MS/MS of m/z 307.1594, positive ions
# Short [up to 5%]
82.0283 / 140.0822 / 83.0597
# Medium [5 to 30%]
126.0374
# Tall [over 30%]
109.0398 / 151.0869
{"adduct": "[M+H]+", "neutral_mass": "306.1514", "formula": "C15H22N4OS", "fragments": "151.0869 C8H11N2O+; 126.0374 C6H8NS+; 109.0398 C5H5N2O+", "smiles": "Cc1cnc(CCN(C)C(=O)c2cn(C(C)C)nc2C)s1", "name": "N,3-dimethyl-N-[2-(5-methyl-1,3-thiazol-2-yl)ethyl]-1-(propan-2-yl)-1H-pyrazole-4-carboxamide", "instrument": "Bruker timsTOF Pro 2", "collision_energy": "40 eV", "ccs": "177.3"}
